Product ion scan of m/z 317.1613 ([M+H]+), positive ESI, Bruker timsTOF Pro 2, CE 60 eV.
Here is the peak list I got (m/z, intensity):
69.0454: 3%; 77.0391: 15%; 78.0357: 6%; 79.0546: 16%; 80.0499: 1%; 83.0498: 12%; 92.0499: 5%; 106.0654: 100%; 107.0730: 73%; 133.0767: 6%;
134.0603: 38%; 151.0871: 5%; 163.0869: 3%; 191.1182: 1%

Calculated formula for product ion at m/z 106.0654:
C7H8N+
Precursor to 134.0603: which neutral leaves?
C8H13N3O2
Which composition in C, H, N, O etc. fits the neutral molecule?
C16H20N4O3
What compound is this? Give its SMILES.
Cc1noc(C2OCCC2CNC(=O)Cc2cccnc2C)n1
